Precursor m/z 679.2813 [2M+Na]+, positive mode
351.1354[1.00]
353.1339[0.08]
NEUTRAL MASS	328.1457
FORMULA	C15H24N2O4S
INSTRUMENT	Bruker timsTOF Pro 2
COLLISION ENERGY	40 eV
CCS	244.1
